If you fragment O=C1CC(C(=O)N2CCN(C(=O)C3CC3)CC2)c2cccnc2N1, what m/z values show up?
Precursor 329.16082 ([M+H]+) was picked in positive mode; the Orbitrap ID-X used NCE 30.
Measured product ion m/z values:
strong (>30%): 69.03339 [C4H5O+] 261.13470 [C13H17N4O2+]
medium (5-30%): 87.09159 [C4H11N2+] 147.05533 [C8H7N2O+] 329.16098 [C17H21N4O3+]
weak (<5%): 41.03862 [C3H5+] 155.11781 [C8H15N2O+] 175.05034 [C9H7N2O2+] 283.15579 [C16H19N4O+]
